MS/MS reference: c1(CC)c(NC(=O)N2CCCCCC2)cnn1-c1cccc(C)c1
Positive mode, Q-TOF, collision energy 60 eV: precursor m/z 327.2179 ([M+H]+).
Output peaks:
91.055   52 / 157.077   62 / 169.078   51 / 171.076   52 / 172.074   50 / 184.089   76 / 185.109   47 / 213.091   100
CCS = 187.4
